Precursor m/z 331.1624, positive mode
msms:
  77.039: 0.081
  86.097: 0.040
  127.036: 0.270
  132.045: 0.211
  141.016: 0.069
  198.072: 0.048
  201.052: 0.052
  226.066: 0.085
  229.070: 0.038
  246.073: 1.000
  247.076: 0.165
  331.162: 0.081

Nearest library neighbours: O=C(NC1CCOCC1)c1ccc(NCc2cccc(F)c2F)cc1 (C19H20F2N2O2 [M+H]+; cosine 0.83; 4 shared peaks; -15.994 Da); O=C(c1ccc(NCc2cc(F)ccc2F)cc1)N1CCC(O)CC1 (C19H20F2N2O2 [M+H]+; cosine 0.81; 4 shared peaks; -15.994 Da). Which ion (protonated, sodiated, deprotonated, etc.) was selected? [M+H]+. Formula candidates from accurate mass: C19H20F2N2O (+2.3 ppm), C11H27FN4O2S2 (-2.5 ppm), C12H25F2N2O4P (+9.5 ppm); 42 CHNOPSFCl formulas within 10 ppm. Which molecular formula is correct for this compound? C19H20F2N2O. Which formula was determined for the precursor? C19H21F2N2O+. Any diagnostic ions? 77.039 = phenyl. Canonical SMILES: O=C(c1ccccc1NCc1cc(F)cc(F)c1)N1CCCCC1. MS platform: Bruker timsTOF Pro 2. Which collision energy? stepped 20/40/60 eV. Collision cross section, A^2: 172.6.
